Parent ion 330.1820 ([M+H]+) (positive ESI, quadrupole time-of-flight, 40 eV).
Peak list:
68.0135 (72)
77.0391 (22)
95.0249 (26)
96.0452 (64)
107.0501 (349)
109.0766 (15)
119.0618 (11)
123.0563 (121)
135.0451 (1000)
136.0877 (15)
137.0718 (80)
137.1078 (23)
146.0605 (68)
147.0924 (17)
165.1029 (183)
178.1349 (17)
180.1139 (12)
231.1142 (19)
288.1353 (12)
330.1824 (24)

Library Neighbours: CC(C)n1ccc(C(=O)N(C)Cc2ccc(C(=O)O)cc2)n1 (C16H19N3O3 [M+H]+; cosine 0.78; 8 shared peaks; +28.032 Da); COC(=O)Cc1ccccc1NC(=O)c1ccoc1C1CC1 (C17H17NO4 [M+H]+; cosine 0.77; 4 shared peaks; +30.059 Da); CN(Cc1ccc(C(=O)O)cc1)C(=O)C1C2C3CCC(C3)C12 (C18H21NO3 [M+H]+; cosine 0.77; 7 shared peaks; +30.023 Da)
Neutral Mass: 329.1739
Formula: C18H23N3O3
Diagnostic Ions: 77.0391 = phenyl
Smiles: CCn1cc(C(=O)N(C)Cc2ccc(C(=O)O)cc2)c(C(C)C)n1
